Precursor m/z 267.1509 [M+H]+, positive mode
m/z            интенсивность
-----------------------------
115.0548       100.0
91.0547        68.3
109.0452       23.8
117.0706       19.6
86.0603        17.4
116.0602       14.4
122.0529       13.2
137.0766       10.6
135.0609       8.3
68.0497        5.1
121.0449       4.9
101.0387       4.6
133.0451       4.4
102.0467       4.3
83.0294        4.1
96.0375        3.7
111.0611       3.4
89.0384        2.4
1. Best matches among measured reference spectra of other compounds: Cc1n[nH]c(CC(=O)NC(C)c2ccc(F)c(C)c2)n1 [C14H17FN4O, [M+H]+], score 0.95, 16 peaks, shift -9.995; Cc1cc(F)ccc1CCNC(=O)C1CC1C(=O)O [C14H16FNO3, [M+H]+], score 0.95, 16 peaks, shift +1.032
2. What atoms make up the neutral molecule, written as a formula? C14H19FN2O2
3. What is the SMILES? Cc1ccc(C(C)NC(=O)C2CC(O)CN2)cc1F
4. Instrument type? Bruker timsTOF Pro 2
5. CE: 60 eV
6. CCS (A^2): 168.8
